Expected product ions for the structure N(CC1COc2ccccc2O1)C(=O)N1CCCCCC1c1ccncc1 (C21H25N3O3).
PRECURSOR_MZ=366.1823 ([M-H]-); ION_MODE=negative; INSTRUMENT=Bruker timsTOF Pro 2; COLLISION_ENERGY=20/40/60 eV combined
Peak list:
366.1834 , 999;
109.0302 , 824;
78.0355 , 162;
108.0230 , 137;
190.0508 , 67;
218.1302 , 25
